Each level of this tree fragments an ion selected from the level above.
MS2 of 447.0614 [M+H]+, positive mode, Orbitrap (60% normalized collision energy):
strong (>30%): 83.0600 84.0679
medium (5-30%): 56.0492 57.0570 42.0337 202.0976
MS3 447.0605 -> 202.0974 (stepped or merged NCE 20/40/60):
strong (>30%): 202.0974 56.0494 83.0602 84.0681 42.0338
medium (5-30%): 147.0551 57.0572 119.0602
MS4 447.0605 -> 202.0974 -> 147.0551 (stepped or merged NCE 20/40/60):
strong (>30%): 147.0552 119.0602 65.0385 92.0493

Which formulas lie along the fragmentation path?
C19H19N4O3S3+ -(C8H7NO2S3)-> C11H12N3O+ -(C3H5N)-> C8H7N2O+
Proposed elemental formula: C19H18N4O3S3
Translate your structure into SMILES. CSc1nc2ccc(S(=O)(=O)Nc3c(C)n(C)n(-c4ccccc4)c3=O)cc2s1
Identity: N-(1,5-dimethyl-3-oxo-2-phenyl-2,3-dihydro-1H-pyrazol-4-yl)-2-(methylthio)-1,3-benzothiazole-6-sulfonamide
